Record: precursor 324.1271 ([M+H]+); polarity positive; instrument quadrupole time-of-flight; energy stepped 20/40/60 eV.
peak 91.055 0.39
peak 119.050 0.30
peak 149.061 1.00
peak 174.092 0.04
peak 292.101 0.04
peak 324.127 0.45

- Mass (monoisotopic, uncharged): 323.1191
- Top-ranked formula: C16H21NO4S
- What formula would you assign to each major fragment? 292.101 C15H18NO3S+, 174.092 C11H12NO+, 149.061 C9H9O2+, 119.050 C8H7O+, 91.055 C7H7+
- Give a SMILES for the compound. C1(N(Cc2ccccc2C(=O)OC)C2CC2)CCS(=O)(=O)C1
- What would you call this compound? methyl 2-{[cyclopropyl(1,1-dioxo-1lambda6-thiolan-3-yl)amino]methyl}benzoate
